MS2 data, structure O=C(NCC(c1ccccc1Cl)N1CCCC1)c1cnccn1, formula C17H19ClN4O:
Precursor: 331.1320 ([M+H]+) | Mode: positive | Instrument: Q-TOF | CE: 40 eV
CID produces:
strong (>30%): 242.0486 [C13H9ClN3+] 137.0156 [C8H6Cl+] 107.0242 [C5H3N2O+] 79.0293 [C4H3N2+]
medium (5-30%): 260.0585 [C13H11ClN3O+] 72.0811 [C4H10N+]
Ion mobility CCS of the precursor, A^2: 175.1
